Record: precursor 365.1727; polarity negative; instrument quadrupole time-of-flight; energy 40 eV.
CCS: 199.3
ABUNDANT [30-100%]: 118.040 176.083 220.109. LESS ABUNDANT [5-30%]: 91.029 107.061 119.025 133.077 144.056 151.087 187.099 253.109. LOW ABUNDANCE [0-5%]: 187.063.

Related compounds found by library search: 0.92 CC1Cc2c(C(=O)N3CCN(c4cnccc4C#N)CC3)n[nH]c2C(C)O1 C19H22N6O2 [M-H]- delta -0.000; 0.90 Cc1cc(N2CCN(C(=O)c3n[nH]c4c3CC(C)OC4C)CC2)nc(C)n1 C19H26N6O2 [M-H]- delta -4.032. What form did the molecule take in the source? [M-H]-. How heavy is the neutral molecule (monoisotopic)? 366.1804. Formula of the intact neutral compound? C19H22N6O2. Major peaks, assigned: 220.109 C11H14N3O2-, 187.099 C10H11N4-, 176.083 C9H10N3O-, 151.087 C8H11N2O-, 133.077 C8H9N2-, 119.025 C6H3N2O-, 118.040 C6H4N3-, 107.061 C6H7N2-. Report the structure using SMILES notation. CC1Cc2c(C(=O)N3CCN(c4cc(C#N)ccn4)CC3)n[nH]c2C(C)O1.
